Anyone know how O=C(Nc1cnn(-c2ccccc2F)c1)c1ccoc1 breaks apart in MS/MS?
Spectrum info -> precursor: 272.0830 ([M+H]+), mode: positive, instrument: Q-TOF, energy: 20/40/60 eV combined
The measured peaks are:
{"mz_values": [272.0835,229.0778,151.0508,95.0129,67.0178], "intensity_values": [34,6,5,100,2], "label": ["C14H11FN3O2+","","","C5H3O2+","C4H3O+"]}
